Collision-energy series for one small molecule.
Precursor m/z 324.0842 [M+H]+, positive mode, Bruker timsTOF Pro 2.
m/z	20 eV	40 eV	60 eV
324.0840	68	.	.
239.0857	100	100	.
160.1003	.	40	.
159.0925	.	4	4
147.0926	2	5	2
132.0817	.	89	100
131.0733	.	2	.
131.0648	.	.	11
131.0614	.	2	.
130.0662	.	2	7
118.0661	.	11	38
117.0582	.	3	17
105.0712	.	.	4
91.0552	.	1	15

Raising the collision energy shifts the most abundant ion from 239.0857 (C11H15N2O2S+) to 132.0817 (C9H10N+).
Formula:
C14H17N3O2S2
SMILES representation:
S(C)(=O)(=O)N1CCN(Cc2nccs2)Cc2ccccc21
Which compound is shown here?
1-methanesulfonyl-4-[(1,3-thiazol-2-yl)methyl]-2,3,4,5-tetrahydro-1H-1,4-benzodiazepine
